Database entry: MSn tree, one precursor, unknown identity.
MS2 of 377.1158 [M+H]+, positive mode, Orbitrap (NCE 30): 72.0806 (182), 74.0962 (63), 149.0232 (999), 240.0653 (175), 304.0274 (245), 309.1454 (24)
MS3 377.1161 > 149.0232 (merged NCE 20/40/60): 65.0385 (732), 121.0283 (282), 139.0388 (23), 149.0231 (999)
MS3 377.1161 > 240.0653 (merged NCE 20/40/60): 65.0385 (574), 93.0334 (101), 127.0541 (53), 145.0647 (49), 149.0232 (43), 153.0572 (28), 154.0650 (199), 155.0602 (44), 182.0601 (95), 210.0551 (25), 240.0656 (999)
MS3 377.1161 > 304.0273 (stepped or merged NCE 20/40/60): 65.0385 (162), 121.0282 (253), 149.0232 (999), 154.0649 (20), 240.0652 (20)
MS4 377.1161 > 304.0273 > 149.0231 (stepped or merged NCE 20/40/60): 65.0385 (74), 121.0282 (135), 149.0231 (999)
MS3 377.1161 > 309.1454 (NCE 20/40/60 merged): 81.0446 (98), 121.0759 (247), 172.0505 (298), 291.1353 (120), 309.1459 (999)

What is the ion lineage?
C18H21N2O5S+ -(C10H16N2O2S)-> C8H5O3+
C18H21N2O5S+ -(C4H11NO2S)-> C14H10NO3+
C18H21N2O5S+ -(C4H11N)-> C14H10NO5S+ -(C6H5NO2S)-> C8H5O3+
1. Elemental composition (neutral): C18H20N2O5S
2. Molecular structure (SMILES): CCN(CC)S(=O)(=O)c1ccc(NC(=O)c2ccc3c(c2)OCO3)cc1
